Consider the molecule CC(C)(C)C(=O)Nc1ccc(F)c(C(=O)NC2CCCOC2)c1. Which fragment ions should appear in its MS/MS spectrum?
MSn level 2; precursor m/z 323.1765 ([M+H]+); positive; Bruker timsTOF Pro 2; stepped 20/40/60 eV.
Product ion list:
# intense
222.093 323.177
# moderate
138.036 139.019 305.166
# faint
83.029 110.040 221.109
Collision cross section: 184.2
